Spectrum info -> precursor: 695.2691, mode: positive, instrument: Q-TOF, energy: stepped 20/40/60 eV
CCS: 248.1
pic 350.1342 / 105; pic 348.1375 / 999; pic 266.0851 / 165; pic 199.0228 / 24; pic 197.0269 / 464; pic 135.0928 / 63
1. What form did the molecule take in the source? [2M+H]+
2. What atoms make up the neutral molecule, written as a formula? C17H21N3O3S
3. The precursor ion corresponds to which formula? C34H43N6O6S2+
4. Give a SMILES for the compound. Cn1cc(C2CCCN2C(=O)c2cccc(CS(C)(=O)=O)c2)cn1
5. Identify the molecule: 4-{1-[3-(methanesulfonylmethyl)benzoyl]pyrrolidin-2-yl}-1-methyl-1H-pyrazole
